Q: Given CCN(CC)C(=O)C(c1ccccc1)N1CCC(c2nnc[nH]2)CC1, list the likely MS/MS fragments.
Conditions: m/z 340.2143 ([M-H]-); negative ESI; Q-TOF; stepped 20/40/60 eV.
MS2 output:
94.042 / 48
102.035 / 2
107.049 / 2
107.061 / 2
108.057 / 5
109.078 / 4
120.057 / 6
239.130 / 100
267.126 / 26
340.214 / 46
CCS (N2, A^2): 188.9
